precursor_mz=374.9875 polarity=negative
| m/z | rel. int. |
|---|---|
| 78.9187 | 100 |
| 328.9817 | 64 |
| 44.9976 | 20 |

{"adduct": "[M+HCOO]-", "formula": "C16H11BrO3", "fragments": "328.9817 C16H10BrO3-, 78.9187 Br-", "neutral_losses": "CH2O2 (formic acid from the adduct) to 328.9817", "smiles": "c1(C)oc2ccc(O)cc2c1C(=O)c1ccc(Br)cc1", "instrument": "Orbitrap ID-X, MSn scans merged into one pseudo-MS2", "collision_energy": "merged NCE 15/20/40/60"}
